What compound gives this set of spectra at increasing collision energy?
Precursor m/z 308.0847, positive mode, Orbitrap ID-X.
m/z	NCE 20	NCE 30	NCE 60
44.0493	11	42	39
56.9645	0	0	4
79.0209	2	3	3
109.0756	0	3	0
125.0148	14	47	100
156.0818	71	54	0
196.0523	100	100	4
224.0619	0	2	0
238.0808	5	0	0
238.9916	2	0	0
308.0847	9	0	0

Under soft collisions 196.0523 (C10H11ClNO+) leads; under hard collisions 125.0148 (C7H6Cl+) leads.
ADDUCT: [M+H]+
FORMULA: C16H15ClFNO2
SMILES: c1cc(Cl)ccc1CC(=O)NCCOc1ccc(F)cc1
